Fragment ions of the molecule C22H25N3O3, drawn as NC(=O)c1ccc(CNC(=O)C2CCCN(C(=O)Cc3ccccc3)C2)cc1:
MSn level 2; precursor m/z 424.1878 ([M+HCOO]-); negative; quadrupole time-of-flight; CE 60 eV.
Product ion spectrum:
s (over 30%)	120.0454,191.0823,260.1409
m (5 to 30%)	117.0344,134.0603,147.0563,149.0719,175.0509
Collision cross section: 199.1
